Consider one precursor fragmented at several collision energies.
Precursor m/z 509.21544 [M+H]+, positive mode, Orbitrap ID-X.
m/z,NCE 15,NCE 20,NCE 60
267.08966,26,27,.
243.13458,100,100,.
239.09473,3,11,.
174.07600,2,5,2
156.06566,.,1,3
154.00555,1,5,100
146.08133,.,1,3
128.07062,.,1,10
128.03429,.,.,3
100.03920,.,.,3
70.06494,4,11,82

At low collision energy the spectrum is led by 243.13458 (C11H19N2O4+); at high energy, 154.00555 (C7H5ClNO+) takes over.
Which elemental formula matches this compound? C24H33ClN4O6
Chemical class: Amino acids, peptides, and analogues
Structural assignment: CCOC1OC(=O)CC1NC(=O)C1CCCN1C(=O)C(NC(=O)c1ccc(N)c(Cl)c1)C(C)(C)C
Structure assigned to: Belnacasan
